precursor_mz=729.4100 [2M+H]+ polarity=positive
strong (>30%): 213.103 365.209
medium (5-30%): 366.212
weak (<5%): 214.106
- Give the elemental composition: C20H24N6O
- Can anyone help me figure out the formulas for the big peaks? 365.209 C20H25N6O+; 213.103 C13H13N2O+
- Assigned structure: CCc1c(C(=O)NCc2nnc3n2CCCC3)cnn1Cc1ccccc1
- Which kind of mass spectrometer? Bruker timsTOF Pro 2
- Energy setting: 20/40/60 eV combined
- CCS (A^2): 259.6
